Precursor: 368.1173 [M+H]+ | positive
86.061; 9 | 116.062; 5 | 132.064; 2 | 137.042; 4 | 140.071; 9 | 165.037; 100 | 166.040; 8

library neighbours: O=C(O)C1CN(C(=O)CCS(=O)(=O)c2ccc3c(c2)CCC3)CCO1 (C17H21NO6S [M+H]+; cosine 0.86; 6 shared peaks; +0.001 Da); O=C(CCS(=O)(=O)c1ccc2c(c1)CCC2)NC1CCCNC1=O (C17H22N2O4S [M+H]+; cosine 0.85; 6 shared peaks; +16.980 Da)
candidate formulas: C17H21NO6S (+2.9 ppm), C15H24ClFNO4P (-4.2 ppm), C13H20F6NO2P (-9.7 ppm); 105 CHNOPSFCl formulas within 10 ppm
formula: C17H21NO6S
fragments: 165.037 C9H9OS+, 140.071 C7H10NO2+, 137.042 C8H9S+, 116.062 C9H8+, 86.061 C4H8NO+
smiles: O=C(O)C1COCCN1C(=O)CCS(=O)(=O)c1ccc2c(c1)CCC2
instrument: Bruker timsTOF Pro 2
collision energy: 40 eV
ccs: 188.3
